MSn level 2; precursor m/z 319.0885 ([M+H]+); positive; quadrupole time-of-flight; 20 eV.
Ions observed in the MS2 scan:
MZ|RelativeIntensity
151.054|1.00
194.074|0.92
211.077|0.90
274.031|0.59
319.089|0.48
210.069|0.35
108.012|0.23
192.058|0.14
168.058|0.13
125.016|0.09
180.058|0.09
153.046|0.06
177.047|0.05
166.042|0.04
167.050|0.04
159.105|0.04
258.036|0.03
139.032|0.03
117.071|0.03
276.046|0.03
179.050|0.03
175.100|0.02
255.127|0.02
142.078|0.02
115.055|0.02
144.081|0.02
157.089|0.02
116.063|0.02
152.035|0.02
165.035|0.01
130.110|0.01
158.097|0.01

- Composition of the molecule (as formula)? C13H19ClN2O3S
- Can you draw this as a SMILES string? c1c(Cl)cccc1C1OCCN(S(=O)(=O)N(C)C)C1C
